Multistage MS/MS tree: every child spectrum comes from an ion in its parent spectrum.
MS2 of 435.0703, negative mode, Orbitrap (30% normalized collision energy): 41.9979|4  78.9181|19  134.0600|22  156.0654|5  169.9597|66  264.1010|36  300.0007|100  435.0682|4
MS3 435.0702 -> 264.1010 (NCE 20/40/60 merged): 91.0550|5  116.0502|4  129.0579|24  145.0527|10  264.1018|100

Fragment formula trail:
C23H20BrN2O2- -(C6H6BrN)-> C17H14NO2-
Fragmented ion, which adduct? [M-H]-
Best-fit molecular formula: C23H21BrN2O2
Proposed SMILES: Cc1ccc(C(=O)NC(Cc2ccccc2)C(=O)Nc2ccc(Br)cc2)cc1
